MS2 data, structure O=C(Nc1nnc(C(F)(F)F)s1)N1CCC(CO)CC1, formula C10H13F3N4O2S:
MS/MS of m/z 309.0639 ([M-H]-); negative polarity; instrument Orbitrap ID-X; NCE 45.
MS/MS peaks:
strong (>30%): 109.0015 182.0929
medium (5-30%): 41.9981 [CNO-] 309.0636 [C10H12F3N4O2S-]
weak (<5%): 41.0141 [CHN2-] 57.9752 167.9844 [C3HF3N3S-]
